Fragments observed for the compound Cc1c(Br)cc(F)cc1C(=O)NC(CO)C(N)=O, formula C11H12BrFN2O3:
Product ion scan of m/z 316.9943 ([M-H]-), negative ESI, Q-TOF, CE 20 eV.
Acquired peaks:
| peak | m/z | Relative intensity | annotation |
| ---: | ---: | ---: | ---: |
| 1 | 99.0200 | 12.8 | C3H3N2O2- |
| 2 | 243.9775 | 2.1 | C9H8BrFNO- |
| 3 | 269.9570 | 7.5 | C10H6BrFNO2- |
| 4 | 286.9840 | 100.0 | C10H9BrFN2O2- |
| 5 | 316.9946 | 3.9 | C11H11BrFN2O3- |
